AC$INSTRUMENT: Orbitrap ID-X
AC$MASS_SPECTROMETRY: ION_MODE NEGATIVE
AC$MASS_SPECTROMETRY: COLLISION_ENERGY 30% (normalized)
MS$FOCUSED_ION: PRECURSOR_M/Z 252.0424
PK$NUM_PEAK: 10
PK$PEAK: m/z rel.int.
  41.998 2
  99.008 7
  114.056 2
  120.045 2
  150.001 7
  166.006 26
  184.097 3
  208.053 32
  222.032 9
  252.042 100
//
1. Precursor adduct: [M-H]-
2. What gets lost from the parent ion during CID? CH2O (formaldehyde) to 222.032, CO2 (carbon dioxide) to 208.053
3. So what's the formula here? C12H12ClNO3
4. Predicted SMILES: O=C(O)C1CC(=O)N(Cc2ccccc2Cl)C1
